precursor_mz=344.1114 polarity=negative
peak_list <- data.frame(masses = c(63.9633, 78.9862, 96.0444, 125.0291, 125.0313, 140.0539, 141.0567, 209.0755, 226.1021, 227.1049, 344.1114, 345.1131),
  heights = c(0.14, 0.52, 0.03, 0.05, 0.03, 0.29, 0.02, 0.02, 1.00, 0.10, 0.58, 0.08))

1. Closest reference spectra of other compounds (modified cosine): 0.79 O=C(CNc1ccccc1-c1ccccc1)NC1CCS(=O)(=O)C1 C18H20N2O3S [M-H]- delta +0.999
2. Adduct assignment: [M-H]-
3. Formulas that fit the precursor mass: C11H24NO9P (-0.6 ppm), C14H23N3O3S2 (+1.7 ppm), C13H18F2N5O2P (+6.0 ppm), C14H20FN3O4S (+8.2 ppm), C12H22F2NO6P (+9.8 ppm); 69 CHNOPSFCl formulas within 10 ppm
4. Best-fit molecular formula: C14H23N3O3S2
5. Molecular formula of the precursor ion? C14H22N3O3S2-
6. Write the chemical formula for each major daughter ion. 226.1021 C10H16N3OS-; 140.0539 C7H10NS-; 78.9862 CH3O2S-; 63.9633 O2S-
7. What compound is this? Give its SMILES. CC(NC(=O)NC1CCS(=O)(=O)C1)c1nc(C(C)(C)C)cs1
8. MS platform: Bruker timsTOF Pro 2
9. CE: stepped 20/40/60 eV
10. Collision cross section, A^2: 190.3
